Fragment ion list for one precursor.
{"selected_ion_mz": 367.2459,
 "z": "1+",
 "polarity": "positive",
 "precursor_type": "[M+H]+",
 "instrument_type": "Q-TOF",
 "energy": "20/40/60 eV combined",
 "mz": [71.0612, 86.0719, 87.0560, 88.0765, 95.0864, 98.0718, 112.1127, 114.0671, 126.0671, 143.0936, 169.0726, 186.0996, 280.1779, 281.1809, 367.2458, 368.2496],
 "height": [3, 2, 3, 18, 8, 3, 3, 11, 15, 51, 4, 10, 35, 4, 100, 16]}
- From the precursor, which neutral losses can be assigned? C4H9NO (morpholine) to 280.1779
- What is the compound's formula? C17H30N6O3
- How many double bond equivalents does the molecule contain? 6
- Propose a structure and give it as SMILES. CN(C)c1noc(CNC(=O)NCC2(N3CCOCC3)CCCCC2)n1
